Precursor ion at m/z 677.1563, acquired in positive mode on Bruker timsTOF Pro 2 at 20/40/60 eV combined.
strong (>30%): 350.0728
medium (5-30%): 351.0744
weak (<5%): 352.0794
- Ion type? [2M+Na]+
- Which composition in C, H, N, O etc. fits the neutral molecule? C14H12F3N3O3
